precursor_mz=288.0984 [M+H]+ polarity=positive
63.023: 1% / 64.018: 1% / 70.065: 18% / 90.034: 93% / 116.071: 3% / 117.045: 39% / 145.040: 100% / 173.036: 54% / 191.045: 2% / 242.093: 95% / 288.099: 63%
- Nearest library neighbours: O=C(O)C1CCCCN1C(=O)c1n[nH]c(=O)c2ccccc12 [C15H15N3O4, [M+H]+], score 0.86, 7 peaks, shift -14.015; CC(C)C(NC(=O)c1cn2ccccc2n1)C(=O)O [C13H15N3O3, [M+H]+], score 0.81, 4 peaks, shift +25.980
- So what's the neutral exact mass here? 287.0906
- Which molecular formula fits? C14H13N3O4
- Annotate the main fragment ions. 242.093 C13H12N3O2+, 173.036 C9H5N2O2+, 145.040 C8H5N2O+, 117.045 C7H5N2+, 70.065 C4H8N+
- How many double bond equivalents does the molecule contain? 10
- Which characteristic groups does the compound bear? carboxylic acid; amide; benzene ring; pyrrolidine
- What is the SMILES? O=C(O)C1CCCN1C(=O)c1n[nH]c(=O)c2ccccc12
- MS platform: Bruker timsTOF Pro 2
- Energy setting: stepped 20/40/60 eV
- Collision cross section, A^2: 160.5
